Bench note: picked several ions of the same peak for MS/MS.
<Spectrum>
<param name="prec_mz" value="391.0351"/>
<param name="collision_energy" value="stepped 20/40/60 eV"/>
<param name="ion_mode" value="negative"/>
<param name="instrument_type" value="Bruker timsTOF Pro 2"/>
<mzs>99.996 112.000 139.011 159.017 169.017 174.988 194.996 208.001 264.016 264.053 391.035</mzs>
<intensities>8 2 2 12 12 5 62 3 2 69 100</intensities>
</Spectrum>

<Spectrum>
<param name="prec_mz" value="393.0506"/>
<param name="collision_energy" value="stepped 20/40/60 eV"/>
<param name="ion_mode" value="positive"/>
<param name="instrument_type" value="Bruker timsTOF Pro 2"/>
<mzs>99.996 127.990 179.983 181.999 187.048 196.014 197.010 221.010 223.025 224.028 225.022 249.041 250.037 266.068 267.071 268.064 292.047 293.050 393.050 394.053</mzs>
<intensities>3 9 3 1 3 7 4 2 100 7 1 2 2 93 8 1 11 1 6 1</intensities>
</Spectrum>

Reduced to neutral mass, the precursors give 392.0424 from 391.0351 as [M-H]-; 392.0433 from 393.0506 as [M+H]+.
formula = C15H13Cl2F3N4O
fragments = from the [M-H]- precursor, 264.053 C10H10ClF3N3-, 174.988 C6H2ClF2N2-, 169.017 C7H6ClN2O-, 159.017 C6H2F3N2-, 99.996 C4H3ClN-
smiles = O=C(c1cc(Cl)c[nH]1)N1CCN(c2ncc(C(F)(F)F)cc2Cl)CC1
